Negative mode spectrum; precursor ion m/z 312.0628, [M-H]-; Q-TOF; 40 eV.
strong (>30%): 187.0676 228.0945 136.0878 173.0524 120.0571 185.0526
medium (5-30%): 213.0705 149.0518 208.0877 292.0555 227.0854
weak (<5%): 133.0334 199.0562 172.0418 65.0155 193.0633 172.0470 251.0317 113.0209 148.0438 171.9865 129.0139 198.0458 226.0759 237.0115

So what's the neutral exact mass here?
313.0697
Best-matching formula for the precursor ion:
C13H12F2N3O2S-
Major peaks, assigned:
292.0555 C13H11FN3O2S-; 251.0317 C11H8FN2O2S-; 136.0878 C7H10N3-; 120.0571 C6H6N3-
What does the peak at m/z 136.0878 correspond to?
C7H10N3-
Annotated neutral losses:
FH (hydrogen fluoride) to 292.0555
Formula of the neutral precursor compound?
C13H13F2N3O2S
Ring/double-bond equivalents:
8
Which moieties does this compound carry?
aniline nitrogen, sulfonamide, benzene ring, pyrimidine, aryl fluoride
Write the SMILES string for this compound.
CCc1cc(NS(=O)(=O)c2ccc(F)cc2F)nc(C)n1
